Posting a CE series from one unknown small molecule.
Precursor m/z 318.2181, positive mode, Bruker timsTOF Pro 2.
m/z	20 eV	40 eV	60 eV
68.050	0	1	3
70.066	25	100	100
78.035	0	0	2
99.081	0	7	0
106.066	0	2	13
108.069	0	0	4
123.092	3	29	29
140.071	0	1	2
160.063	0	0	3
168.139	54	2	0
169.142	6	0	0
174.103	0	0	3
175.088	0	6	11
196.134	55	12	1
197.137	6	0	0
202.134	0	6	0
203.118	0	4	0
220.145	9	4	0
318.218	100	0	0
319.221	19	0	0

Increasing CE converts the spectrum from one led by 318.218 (C18H28N3O2+) to one led by 70.066 (C4H8N+).
Adduct: [M+H]+
Formula: C18H27N3O2
Name: 1-(3,3-dimethylbutanoyl)-N-(3-ethylpyridin-2-yl)pyrrolidine-2-carboxamide
Smiles: CCc1cccnc1NC(=O)C1CCCN1C(=O)CC(C)(C)C
